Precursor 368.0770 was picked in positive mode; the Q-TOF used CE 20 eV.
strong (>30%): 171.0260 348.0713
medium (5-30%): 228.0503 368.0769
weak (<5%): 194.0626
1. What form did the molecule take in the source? [M+H]+
2. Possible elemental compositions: C17H15F2NO4S (+2.0 ppm), C11H18ClN5O5S (-5.4 ppm), C9H14ClF4N5O4 (+7.3 ppm); 136 CHNOPSFCl formulas within 10 ppm
3. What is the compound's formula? C17H15F2NO4S
4. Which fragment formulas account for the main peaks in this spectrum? 348.0713 C17H15FNO4S+
5. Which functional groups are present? amide; sulfone; benzene ring
6. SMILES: FC(F)Oc1ccccc1C(=O)N1CCS(=O)(=O)c2ccccc2C1
